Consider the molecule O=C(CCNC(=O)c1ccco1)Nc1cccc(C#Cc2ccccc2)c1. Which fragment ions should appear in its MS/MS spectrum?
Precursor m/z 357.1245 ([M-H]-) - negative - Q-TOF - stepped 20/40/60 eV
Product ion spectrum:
110.025(65); 192.082(1000); 246.093(404); 289.098(23); 357.125(782).
Collision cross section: 198.4
